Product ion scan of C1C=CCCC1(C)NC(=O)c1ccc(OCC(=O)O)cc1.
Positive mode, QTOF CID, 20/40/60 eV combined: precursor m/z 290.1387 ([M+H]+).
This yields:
**Intense (>30%)** 179.035 [C9H7O4+],196.061 [C9H10NO4+]
**Moderate (5-30%)** 77.039 [C6H5+],95.086 [C7H11+],107.050 [C7H7O+],121.029 [C7H5O2+],290.139 [C16H20NO4+]
**Faint (<5%)** 79.055 [C6H7+],93.034 [C6H5O+],150.055 [C8H8NO2+]
